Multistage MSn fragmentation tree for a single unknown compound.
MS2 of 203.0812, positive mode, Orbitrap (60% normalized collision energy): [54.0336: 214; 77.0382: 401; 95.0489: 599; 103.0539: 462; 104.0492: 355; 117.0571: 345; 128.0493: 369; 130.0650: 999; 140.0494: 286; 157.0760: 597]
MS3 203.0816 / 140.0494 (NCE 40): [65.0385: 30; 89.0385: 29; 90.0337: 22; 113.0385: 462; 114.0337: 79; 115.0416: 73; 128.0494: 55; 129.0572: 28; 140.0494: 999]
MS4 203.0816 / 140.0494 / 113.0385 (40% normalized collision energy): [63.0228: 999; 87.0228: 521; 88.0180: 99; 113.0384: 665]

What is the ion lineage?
C11H11N2O2+, minus CH5NO2 gives C10H6N+, minus CHN gives C9H5+
{"adduct": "[M+H]+", "formula": "C11H10N2O2", "smiles": "c1c(CC(=O)O)cnn1-c1ccccc1"}
